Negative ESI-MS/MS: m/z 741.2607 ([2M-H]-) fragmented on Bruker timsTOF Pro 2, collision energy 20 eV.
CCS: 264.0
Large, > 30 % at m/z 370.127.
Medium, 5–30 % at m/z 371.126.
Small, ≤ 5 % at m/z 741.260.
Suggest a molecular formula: C18H20F3NO4
